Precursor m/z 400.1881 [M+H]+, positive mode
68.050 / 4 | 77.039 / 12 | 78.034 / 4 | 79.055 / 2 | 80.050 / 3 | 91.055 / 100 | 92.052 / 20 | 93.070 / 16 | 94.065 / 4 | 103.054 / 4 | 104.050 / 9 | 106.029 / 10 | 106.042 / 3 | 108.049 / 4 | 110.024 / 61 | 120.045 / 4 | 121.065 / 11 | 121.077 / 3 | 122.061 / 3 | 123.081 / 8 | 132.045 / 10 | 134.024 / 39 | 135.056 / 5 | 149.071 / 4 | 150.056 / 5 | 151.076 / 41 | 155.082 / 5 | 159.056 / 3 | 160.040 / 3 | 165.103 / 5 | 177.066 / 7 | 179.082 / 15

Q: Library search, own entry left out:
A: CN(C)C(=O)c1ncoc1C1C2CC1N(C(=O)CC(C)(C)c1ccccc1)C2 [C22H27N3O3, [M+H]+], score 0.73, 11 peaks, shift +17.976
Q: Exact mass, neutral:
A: 399.1794
Q: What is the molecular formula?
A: C21H25N3O5
Q: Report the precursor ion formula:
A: C21H26N3O5+
Q: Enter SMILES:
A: COc1cccc(OC)c1CC(=O)N1CC2CC1C2c1ocnc1C(=O)N(C)C
Q: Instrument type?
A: Bruker timsTOF Pro 2
Q: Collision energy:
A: 60 eV
Q: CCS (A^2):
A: 186.8
